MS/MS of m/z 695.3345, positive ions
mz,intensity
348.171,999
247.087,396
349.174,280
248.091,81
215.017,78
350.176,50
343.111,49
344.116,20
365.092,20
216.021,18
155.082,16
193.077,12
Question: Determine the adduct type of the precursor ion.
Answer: [2M+H]+
Question: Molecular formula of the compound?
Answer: C21H21N3O2
Question: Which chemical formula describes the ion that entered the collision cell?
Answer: C42H43N6O4+
Question: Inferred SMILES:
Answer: CC1COCCN1C(=O)c1cccc(-n2nccc2-c2ccccc2)c1
Question: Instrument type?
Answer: Bruker timsTOF Pro 2
Question: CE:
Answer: stepped 20/40/60 eV
Question: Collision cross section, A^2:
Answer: 255.7
